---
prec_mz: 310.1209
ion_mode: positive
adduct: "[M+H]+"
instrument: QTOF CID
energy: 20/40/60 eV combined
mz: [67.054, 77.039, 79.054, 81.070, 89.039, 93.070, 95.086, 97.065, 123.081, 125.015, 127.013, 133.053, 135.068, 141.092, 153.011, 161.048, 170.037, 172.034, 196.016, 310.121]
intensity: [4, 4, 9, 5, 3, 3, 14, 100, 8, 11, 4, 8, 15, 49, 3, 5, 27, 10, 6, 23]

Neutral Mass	309.1132
Formula	C16H20ClNO3
Fragments	170.037 C8H9ClNO+; 141.092 C8H13O2+; 135.068 C8H9NO+; 133.053 C8H7NO+; 125.015 C7H6Cl+; 97.065 C6H9O+; 95.086 C7H11+; 79.054 C6H7+
Diagnostic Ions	125.015 = chlorobenzyl
Groups	amide, benzene ring, aryl chloride
Smiles	O=C(CCC1CCCOC1)Nc1cc(Cl)cc2c1OCC2
